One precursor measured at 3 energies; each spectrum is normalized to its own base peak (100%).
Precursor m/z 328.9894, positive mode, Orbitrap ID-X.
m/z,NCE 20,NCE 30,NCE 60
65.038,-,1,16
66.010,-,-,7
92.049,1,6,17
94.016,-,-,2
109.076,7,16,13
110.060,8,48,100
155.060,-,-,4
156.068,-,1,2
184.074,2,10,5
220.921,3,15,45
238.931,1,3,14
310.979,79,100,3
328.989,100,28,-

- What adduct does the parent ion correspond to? [M+H]+
- Peak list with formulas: 310.979 C10H8IN4+; 220.921 C4H2IN2O+; 184.074 C10H8N4+; 109.076 C6H9N2+; 92.049 C6H6N+
- What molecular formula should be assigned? C10H9IN4O
- Top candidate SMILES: n1ccccc1CNC(=O)c1[nH]ncc1I
